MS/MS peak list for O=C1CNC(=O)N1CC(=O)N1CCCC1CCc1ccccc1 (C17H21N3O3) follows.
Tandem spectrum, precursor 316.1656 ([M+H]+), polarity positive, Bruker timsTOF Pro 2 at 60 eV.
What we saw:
131.0858 5
117.0702 34
115.0545 26
113.0348 13
105.0698 5
91.0545 100
85.0402 24
79.0548 2
77.0387 2
65.0390 3
Ion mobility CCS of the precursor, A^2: 170.5
